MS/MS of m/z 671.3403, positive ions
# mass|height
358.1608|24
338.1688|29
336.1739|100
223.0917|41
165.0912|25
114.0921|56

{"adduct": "[2M+H]+", "formula": "C17H25N3O2S", "fragments": "336.1739 C17H26N3O2S+; 114.0921 C6H12NO+", "smiles": "CC(=O)N(C1CCC1)C1CCCN(C(=O)c2csnc2C)CC1", "instrument": "Bruker timsTOF Pro 2", "collision_energy": "40 eV", "ccs": "248.7"}
